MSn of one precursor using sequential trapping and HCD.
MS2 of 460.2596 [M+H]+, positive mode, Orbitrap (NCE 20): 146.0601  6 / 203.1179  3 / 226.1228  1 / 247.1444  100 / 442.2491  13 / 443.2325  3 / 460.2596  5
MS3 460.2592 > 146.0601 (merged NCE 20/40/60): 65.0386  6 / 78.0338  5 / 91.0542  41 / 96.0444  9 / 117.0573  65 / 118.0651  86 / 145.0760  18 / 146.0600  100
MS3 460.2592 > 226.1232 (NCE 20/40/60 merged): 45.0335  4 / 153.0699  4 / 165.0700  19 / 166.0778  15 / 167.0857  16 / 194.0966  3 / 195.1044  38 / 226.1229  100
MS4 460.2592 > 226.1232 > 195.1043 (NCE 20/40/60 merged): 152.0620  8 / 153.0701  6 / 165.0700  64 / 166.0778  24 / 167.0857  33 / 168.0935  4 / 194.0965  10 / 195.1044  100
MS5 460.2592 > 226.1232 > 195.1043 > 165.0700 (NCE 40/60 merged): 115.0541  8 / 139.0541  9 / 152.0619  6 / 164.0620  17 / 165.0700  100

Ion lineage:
C28H34N3O3+ -(C19H26N2O2)-> C9H8NO+
C28H34N3O3+ -(C13H18N2O2)-> C15H16NO+ -(CH3O)-> C14H13N+ -(CH4N)-> C13H9+
{"formula": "C28H33N3O3", "smiles": "COCc1ccc(-c2ccc(N(CC(N)C(C)OC)C(=O)C3CC3c3ccccn3)cc2)cc1"}
